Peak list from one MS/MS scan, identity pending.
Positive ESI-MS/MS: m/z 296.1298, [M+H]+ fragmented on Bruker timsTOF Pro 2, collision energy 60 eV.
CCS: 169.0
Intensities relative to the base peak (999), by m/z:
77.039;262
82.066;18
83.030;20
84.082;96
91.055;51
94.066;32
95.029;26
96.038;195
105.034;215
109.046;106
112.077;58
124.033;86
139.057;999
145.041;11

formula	C15H18FNO4
name	1-[2-(3-fluoro-4-methoxyphenyl)acetyl]piperidine-4-carboxylic acid
smiles	COc1ccc(CC(=O)N2CCC(C(=O)O)CC2)cc1F
